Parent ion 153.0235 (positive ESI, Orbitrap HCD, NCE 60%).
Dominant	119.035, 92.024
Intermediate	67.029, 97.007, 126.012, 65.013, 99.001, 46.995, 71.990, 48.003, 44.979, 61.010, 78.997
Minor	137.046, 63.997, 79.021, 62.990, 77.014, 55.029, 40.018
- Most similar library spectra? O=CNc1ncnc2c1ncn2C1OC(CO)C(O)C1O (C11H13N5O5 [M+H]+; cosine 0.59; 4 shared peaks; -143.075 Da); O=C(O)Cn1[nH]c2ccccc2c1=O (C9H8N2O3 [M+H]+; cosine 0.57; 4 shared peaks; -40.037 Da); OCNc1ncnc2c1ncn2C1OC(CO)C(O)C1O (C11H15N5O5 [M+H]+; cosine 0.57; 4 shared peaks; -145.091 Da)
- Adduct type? [M+H]+
- Formulas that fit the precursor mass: C6H10Cl2 (+1.8 ppm), C5H4N4S (+3.7 ppm)
- Molecular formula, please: C5H4N4S
- Write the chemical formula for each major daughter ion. 119.035 C5H3N4+
- Is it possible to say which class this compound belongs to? Purines and purine derivatives
- Groups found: thiol; imidazole; pyrimidine
- Record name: mercaptopurine
- Tentative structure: Sc1ncnc2nc[nH]c12
